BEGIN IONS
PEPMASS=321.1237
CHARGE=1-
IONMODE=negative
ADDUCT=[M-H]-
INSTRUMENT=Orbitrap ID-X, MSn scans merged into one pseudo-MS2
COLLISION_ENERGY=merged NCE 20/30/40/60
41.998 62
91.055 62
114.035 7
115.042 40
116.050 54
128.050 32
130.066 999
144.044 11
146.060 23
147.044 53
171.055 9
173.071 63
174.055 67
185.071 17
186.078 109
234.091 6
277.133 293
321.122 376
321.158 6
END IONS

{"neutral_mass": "322.1317", "formula": "C19H18N2O3", "class": "Organic acids and derivatives / Carboxylic acids and derivatives", "groups": "carboxylic acid; amide; benzene ring; indole", "smiles": "Cn1c(C(=O)NC(Cc2ccccc2)C(=O)O)cc2ccccc21", "name": "EiM08-36801"}
